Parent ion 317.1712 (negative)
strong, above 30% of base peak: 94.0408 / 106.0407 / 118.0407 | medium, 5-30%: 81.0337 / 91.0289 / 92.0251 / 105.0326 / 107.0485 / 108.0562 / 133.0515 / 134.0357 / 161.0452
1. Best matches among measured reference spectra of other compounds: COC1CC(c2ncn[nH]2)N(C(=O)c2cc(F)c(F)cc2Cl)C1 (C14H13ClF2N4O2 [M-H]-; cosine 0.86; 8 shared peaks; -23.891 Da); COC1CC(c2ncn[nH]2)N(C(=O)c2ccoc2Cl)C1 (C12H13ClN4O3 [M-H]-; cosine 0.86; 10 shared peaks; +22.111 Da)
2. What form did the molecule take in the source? [M-H]-
3. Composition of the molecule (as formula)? C15H22N6O2
4. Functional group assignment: amide; methoxy; pyrrolidine; pyrazole
5. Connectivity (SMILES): [nH]1ncnc1C1CC(OC)CN1C(=O)c1cc(C(C)C)nn1C
6. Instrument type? Bruker timsTOF Pro 2
7. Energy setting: 60 eV
8. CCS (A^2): 182.7
